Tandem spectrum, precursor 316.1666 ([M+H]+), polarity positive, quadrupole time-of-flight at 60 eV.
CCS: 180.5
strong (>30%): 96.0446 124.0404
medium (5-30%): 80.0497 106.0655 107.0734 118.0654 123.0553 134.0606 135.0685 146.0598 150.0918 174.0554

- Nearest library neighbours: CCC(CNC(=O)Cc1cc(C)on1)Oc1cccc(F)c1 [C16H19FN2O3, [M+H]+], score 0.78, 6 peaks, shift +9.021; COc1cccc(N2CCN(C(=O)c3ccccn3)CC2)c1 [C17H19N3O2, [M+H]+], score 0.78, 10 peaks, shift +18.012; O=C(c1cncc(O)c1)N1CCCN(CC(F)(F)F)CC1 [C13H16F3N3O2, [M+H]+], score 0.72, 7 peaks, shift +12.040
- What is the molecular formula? C17H21N3O3
- What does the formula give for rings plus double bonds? 9
- Tentative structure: CCc1nc(C(=O)N2CCN(c3cccc(OC)c3)CC2)co1
